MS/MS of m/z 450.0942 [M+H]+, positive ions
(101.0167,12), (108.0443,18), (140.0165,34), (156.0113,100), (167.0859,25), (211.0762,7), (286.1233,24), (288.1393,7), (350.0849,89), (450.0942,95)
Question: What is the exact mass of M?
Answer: 449.0868
Question: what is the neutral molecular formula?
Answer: C23H19N3O3S2
Question: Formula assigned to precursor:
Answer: C23H20N3O3S2+
Question: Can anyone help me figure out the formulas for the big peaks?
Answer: 350.0849 C20H16NO3S+, 286.1233 C20H16NO+, 167.0859 C13H11+, 156.0113 C6H6NO2S+, 140.0165 C6H6NOS+
Question: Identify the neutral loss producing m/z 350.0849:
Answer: C3H4N2S
Question: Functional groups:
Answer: amide, sulfonamide, benzene ring, thiazole
Question: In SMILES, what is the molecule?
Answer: O=C(Nc1ccc(S(=O)(=O)Nc2nccs2)cc1)C(c1ccccc1)c1ccccc1
Question: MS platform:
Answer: Orbitrap ID-X
Question: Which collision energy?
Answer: 20% (normalized)
